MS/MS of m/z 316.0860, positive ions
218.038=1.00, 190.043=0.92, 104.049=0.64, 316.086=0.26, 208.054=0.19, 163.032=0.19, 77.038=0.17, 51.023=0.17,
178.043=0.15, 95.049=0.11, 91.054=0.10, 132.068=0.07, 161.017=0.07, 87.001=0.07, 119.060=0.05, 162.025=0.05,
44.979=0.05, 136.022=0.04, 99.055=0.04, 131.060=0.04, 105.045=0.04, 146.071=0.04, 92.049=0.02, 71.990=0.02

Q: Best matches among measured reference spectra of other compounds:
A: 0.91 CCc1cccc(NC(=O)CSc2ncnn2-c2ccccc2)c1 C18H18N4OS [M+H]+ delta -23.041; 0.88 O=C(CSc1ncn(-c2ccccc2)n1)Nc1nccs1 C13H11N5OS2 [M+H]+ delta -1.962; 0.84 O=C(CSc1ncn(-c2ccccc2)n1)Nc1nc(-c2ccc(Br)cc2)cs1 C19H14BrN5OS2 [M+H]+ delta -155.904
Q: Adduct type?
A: [M+H]+
Q: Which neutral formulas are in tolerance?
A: C13H15ClFN3O3 (+0.4 ppm), C14H13N5O2S (-0.9 ppm), C14H10F5N3 (-2.4 ppm); 27 CHNOPSFCl formulas within 5 ppm
Q: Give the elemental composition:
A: C14H13N5O2S
Q: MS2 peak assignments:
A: 218.038 C10H8N3OS+; 190.043 C9H8N3S+; 178.043 C8H8N3S+; 161.017 C8H5N2S+; 146.071 C8H8N3+; 99.055 C4H7N2O+; 77.038 C6H5+; 44.979 CHS+
Q: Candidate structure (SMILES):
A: c1(NC(=O)CSc2ncnn2-c2ccccc2)cc(C)on1
Q: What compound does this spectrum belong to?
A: N-(5-methyl-3-isoxazolyl)-2-[(1-phenyl-1H-1,2,4-triazol-5-yl)sulfanyl]acetamide
Q: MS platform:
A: Orbitrap ID-X, MSn scans merged into one pseudo-MS2
Q: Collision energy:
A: NCE 15/20/30/40/60 merged
